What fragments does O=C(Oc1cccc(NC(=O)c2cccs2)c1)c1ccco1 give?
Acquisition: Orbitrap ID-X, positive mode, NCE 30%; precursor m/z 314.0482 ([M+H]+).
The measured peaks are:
BEGIN PEAKS
85.0105 Th, 6 C4H5S+
95.0126 Th, 100 C5H3O2+
110.9898 Th, 14 C5H3OS+
230.0448 Th, 6 C12H8NO4+
314.0485 Th, 5 C16H12NO4S+
END PEAKS
